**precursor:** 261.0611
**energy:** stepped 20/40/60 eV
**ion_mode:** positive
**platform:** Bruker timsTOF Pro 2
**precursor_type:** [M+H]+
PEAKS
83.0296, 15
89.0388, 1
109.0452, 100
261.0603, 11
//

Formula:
C12H9FN4S
Does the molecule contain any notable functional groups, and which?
thioether, benzene ring, imidazole, pyrimidine, aryl fluoride
Canonical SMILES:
Fc1cccc(CSc2ncnc3[nH]cnc23)c1
